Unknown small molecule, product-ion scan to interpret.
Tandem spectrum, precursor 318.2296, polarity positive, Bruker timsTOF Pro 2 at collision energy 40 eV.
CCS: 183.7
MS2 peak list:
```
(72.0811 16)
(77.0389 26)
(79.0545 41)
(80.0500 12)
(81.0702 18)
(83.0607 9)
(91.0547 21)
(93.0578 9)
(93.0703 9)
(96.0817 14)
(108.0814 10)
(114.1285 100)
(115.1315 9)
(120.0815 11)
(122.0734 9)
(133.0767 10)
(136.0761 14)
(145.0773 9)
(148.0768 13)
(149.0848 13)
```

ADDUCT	[M+H]+
FORMULA	C17H27N5O
SMILES	CC(C)N(Cc1cn(Cc2noc3c2CCCC3)nn1)C(C)C
